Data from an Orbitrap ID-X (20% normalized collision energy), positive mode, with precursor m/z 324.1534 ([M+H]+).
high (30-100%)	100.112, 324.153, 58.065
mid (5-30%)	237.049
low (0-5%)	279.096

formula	C19H21N3S
smiles	CC(CN(C)C)CN1c2ccccc2Sc2ccc(C#N)cc21
name	Cyamemazine
